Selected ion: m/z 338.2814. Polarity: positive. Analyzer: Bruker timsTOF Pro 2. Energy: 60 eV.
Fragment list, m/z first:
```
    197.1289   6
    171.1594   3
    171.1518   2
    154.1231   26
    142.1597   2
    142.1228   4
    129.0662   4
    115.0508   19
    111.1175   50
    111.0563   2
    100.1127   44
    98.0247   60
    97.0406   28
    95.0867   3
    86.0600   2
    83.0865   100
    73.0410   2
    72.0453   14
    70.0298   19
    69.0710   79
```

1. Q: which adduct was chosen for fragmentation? [M+H]+
2. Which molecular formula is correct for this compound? C19H35N3O2
3. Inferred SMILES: CN(C(=O)NCCC(=O)NC1CCCCC1)C1CCCCCCC1
4. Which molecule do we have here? N-cyclohexyl-3-{[cyclooctyl(methyl)carbamoyl]amino}propanamide
